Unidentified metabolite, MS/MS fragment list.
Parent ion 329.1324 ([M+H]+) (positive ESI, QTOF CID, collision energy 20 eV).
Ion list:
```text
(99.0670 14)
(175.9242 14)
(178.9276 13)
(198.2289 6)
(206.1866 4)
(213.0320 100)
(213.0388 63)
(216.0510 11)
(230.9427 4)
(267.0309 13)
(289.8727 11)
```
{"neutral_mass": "328.1245", "precursor_ion": "C18H21N2O2S+", "formula": "C18H20N2O2S", "rdbe": "10", "groups": "amide; benzene ring", "smiles": "CC(NC(=O)c1ccccc1Sc1ccccc1)C(=O)N(C)C"}
